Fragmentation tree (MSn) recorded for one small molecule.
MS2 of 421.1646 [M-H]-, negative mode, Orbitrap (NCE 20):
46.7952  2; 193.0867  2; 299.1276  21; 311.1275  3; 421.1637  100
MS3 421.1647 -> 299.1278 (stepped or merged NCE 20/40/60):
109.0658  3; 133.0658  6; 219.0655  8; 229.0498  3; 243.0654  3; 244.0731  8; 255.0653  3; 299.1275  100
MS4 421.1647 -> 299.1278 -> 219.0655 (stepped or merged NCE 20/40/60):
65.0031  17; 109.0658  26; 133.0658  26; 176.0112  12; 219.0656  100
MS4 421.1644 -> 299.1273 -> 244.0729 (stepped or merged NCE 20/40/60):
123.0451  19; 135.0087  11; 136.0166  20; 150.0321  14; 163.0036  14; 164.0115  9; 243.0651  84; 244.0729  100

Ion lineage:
C25H25O6- -(C7H6O2)-> C18H19O4- -(C4H7)-> C14H12O4-
Molecular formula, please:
C25H26O6
Chemical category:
Phenylpropanoids and polyketides > Flavonoids > Flavones
Metabolite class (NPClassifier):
Shikimates and Phenylpropanoids > Flavonoids
Best-matching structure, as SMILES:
C(Cc1c(O)cc(O)c2c(=O)c(CC=C(C)C)c(-c3ccc(O)cc3O)oc12)=C(C)C
Which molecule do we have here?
Mulberrin
In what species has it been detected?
Morus alba, Artocarpus heterophyllus, among others
